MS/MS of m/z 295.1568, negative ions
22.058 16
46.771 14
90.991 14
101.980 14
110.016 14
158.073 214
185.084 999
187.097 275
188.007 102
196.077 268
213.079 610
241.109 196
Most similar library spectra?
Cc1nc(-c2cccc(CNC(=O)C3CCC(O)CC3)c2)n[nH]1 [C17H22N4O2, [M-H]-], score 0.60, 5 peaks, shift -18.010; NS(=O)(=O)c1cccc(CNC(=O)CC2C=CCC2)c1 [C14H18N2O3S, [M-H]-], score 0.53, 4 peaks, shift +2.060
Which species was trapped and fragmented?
[M-H]-
Exact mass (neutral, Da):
296.1637
Candidate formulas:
C14H29FOS2 (-1.0 ppm), C17H20N4O (+1.2 ppm), C9H24N6O3S (+3.4 ppm), C13H28O5S (-5.6 ppm); 19 CHNOPSFCl formulas within 10 ppm
Formula:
C17H20N4O
Best-matching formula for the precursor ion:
C17H19N4O-
Peak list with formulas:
241.109 C13H13N4O-, 213.079 C11H9N4O-, 185.084 C10H9N4-, 158.073 C9H8N3-
RDBE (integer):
10
Annotated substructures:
amide, benzene ring
Predicted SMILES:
Cc1nc(-c2cccc(CNC(=O)C3CC3C3CC3)c2)n[nH]1
MS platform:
Bruker timsTOF Pro 2
CE:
40 eV
CCS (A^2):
186.9
